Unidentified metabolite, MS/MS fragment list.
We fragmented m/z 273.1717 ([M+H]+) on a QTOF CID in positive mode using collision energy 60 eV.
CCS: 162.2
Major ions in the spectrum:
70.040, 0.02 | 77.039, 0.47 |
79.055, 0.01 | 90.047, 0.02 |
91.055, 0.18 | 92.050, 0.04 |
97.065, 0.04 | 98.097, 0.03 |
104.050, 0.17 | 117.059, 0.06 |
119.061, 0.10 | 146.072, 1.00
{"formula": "C15H20N4O", "groups": "secondary amine, benzene ring", "smiles": "CC1OCC(NCc2nncn2-c2ccccc2)C1C"}
